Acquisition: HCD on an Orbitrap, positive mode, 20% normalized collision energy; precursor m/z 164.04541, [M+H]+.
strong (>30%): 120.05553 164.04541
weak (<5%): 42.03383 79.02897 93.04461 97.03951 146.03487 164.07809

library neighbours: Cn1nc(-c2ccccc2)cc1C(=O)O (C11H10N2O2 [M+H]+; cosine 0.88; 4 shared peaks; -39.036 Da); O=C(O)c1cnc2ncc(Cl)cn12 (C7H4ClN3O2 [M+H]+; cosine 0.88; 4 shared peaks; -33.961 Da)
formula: C7H5N3O2
fragments: 120.05553 C6H6N3+
neutral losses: CO2 (carbon dioxide) to 120.05553
smiles: c1(C(=O)O)cnc2cccnn12
